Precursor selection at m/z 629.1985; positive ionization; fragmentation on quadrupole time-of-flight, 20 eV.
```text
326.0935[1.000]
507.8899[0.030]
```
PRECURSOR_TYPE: [2M+Na]+. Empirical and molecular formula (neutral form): C15H17N3O2S.
